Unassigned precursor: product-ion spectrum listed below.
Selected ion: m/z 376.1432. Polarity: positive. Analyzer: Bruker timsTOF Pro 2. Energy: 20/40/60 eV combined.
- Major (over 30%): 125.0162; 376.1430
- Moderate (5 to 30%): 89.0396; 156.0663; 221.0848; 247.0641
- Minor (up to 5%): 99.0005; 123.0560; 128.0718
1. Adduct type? [M+H]+
2. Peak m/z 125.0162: C7H6Cl+
3. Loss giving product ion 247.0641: C6H11NO2
4. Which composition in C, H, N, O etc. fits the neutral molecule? C19H22ClN3O3
5. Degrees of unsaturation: 10
6. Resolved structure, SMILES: Cc1nn(Cc2ccccc2Cl)c(C)c1C(=O)N1CCC(C(=O)O)CC1
7. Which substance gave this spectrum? 1-{1-[(2-chlorophenyl)methyl]-3,5-dimethyl-1H-pyrazole-4-carbonyl}piperidine-4-carboxylic acid
